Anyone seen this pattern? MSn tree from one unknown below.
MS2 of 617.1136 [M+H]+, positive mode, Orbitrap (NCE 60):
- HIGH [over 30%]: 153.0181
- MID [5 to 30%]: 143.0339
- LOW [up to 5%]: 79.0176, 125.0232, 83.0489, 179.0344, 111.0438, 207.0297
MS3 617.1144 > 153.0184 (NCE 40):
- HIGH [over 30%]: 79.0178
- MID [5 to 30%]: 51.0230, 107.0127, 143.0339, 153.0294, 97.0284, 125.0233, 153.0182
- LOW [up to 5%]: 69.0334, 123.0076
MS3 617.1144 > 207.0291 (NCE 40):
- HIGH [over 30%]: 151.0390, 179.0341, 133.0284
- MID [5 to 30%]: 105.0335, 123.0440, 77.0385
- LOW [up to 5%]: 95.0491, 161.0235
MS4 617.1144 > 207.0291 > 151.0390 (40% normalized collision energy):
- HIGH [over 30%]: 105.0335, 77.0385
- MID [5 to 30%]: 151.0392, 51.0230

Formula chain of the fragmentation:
C28H25O16+ -(C21H20O12)-> C7H5O4+
C28H25O16+ -(C18H18O11)-> C10H7O5+ -(C2O2)-> C8H7O3+
1. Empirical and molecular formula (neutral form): C28H24O16
2. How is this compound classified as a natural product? Shikimates and Phenylpropanoids / Flavonoids
3. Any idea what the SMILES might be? CC1OC(Oc2c(-c3cc(O)c(O)c(O)c3)oc3cc(O)cc(O)c3c2=O)C(OC(=O)c2cc(O)c(O)c(O)c2)C(O)C1O
4. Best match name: Gallomyricitrin
